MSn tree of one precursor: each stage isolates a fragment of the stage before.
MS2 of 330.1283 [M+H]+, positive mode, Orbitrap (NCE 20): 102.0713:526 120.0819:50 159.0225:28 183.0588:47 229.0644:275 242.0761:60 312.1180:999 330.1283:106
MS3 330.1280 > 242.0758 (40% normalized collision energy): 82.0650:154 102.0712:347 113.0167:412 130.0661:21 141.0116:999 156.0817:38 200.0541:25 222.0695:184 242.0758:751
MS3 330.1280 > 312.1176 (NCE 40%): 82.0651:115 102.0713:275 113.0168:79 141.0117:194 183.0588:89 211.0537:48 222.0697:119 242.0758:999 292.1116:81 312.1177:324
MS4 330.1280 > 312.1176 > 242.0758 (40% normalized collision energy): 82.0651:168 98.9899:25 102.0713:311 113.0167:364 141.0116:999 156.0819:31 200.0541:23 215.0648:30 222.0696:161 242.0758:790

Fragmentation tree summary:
C14H21FN3O3S+ -(C4H8O2)-> C10H13FN3OS+
C14H21FN3O3S+ -(H2O)-> C14H19FN3O2S+ -(C4H6O)-> C10H13FN3OS+
Q: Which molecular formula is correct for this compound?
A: C14H20FN3O3S
Q: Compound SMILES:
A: CC(C)C(=O)Nc1nc(CC(=O)N2CC(F)CC2CO)cs1
